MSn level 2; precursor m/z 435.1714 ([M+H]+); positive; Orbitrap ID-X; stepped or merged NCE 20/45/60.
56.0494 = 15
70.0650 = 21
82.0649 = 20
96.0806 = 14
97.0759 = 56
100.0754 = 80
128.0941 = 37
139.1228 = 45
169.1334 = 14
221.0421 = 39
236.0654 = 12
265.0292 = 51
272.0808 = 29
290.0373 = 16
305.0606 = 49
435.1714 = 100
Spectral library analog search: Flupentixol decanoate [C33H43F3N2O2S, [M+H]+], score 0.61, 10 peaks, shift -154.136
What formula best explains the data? C23H25F3N2OS
Which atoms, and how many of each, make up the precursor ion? C23H26F3N2OS+
Main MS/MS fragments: 305.0606 C17H12F3S+; 272.0808 C17H11F3+; 265.0292 C14H8F3S+; 221.0421 C15H9S+; 139.1228 C8H15N2+; 128.0941 C6H12N2O+; 100.0754 C5H10NO+; 97.0759 C5H9N2+
Assigned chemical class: Benzothiopyrans / 1-benzothiopyrans
Name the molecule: Flupenthixol
Q: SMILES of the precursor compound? OCCN1CCN(CCC=C2c3ccccc3Sc3ccc(C(F)(F)F)cc32)CC1
